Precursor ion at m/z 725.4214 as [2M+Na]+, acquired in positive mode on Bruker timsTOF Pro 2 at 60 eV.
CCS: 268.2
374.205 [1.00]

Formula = C18H29N3O4
Fragments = 374.205 C18H29N3NaO4+
